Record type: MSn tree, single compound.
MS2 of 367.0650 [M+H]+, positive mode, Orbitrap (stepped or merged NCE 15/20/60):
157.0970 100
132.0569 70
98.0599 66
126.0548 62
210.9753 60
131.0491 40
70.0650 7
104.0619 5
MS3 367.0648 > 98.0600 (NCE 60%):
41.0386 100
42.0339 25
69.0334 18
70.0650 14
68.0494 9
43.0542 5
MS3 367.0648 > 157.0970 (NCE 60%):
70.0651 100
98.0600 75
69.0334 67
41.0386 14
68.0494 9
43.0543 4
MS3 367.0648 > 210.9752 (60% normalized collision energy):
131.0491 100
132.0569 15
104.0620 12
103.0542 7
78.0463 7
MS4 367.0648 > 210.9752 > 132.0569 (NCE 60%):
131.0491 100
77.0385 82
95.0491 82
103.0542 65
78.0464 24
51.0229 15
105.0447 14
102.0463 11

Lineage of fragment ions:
C16H20BrN2O3+ -(C11H12BrNO2)-> C5H8NO+
C16H20BrN2O3+ -(C9H7BrO)-> C7H13N2O2+
C16H20BrN2O3+ -(C7H12N2O2)-> C9H8BrO+ -(Br)-> C9H8O+
formula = C16H19BrN2O3
smiles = C(C(=O)N(C)C1CCOc2ccc(Br)cc21)N1CCCC1=O
